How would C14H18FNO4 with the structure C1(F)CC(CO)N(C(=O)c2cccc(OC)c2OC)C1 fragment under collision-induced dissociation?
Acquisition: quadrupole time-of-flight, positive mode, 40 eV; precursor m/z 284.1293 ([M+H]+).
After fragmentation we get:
77.0389=0.11 [C6H5+];79.0547=0.02 [C6H7+];102.0716=0.03 [C5H9FN+];109.0648=0.03 [C7H9O+];121.0285=0.17 [C7H5O2+];122.0364=0.66 [C7H6O2+];150.0317=0.19;165.0549=1.00 [C9H9O3+]
CCS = 160.9
